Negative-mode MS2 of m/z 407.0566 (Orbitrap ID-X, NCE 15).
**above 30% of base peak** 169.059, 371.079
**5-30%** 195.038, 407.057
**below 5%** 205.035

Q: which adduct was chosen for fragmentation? [M+Cl]-
Which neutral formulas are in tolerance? C15H21ClF3O3P (+0.8 ppm), C15H15F3N4O2S (+1.1 ppm), C14H22F2O5S2 (-1.3 ppm), C20H13ClN6 (-4.9 ppm); 75 CHNOPSFCl formulas within 5 ppm
Formula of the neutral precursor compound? C15H15F3N4O2S
Calculated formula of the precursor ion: C15H15ClF3N4O2S-
SMILES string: CC(NC(=O)Nc1csnc1-c1ccccc1)C(=O)NCC(F)(F)F
